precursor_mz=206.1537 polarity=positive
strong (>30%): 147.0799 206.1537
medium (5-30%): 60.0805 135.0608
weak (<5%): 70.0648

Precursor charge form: [M+H]+
Neutral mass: 205.1467
Formula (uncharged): C13H19NO
Top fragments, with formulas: 147.0799 C10H11O+; 60.0805 C3H10N+
Structure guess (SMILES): c1ccc2c(c1O)CCC(NCCC)C2
MS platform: Orbitrap ID-X
Which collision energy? NCE 20
